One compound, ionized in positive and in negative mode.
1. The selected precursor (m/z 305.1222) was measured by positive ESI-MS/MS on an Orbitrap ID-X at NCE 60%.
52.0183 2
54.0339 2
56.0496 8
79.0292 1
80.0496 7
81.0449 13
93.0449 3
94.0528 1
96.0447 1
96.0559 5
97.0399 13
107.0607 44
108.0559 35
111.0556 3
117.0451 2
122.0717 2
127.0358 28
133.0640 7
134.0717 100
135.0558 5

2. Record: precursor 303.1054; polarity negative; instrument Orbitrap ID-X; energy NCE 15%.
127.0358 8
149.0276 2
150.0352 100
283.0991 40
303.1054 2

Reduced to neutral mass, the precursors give 304.1149 from 305.1222 as [M+H]+; 304.1127 from 303.1054 as [M-H]-.
formula	C15H14F2N4O
fragments	from the [M+H]+ precursor, 134.0717 C7H8N3+; 127.0358 C7H5F2+; 108.0559 C5H6N3+; 107.0607 C6H7N2+; 81.0449 C4H5N2+
smiles	O=C(Cc1ccc(F)cc1F)NC1CN(c2cnccn2)C1
